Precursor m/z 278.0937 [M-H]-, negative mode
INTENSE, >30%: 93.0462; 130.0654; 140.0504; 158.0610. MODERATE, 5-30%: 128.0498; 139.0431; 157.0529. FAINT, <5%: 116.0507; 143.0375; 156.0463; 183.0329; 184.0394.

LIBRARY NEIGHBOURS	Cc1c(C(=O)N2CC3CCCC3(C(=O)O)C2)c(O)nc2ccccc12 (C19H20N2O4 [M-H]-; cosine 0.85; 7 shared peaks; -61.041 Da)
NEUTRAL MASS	279.1008
FORMULA	C16H13N3O2
FRAGMENTS	158.0610 C10H8NO-, 157.0529 C10H7NO-, 140.0504 C10H6N-, 130.0654 C9H8N-, 93.0462 C5H5N2-
NAME	2-hydroxy-4-methyl-N-(pyridin-4-yl)quinoline-3-carboxamide
SMILES	Cc1c(C(=O)Nc2ccncc2)c(O)nc2ccccc12
INSTRUMENT	Bruker timsTOF Pro 2
COLLISION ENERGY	60 eV
CCS	161.8
